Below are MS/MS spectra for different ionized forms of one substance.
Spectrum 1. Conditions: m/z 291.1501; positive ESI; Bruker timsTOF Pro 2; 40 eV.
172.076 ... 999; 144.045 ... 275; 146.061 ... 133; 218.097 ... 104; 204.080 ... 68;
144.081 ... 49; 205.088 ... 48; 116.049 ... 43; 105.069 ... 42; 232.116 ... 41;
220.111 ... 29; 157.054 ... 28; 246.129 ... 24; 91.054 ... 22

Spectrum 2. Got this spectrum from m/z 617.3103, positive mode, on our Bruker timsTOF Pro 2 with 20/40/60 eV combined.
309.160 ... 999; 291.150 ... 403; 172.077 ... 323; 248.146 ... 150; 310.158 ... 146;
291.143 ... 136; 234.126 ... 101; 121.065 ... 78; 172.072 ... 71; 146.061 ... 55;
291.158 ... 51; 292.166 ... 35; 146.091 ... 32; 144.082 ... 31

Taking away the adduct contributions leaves 308.1534 from 291.1501 as [M+H-H2O]+; 308.1515 from 617.3103 as [2M+H]+.
formula	C19H20N2O2
fragments	from the [M+H-H2O]+ precursor, 172.076 C11H10NO+, 146.061 C9H8NO+, 144.081 C10H10N+, 144.045 C9H6NO+, 116.049 C8H6N+
smiles	CCn1cc(C(=O)NCc2cccc(CO)c2)c2ccccc21
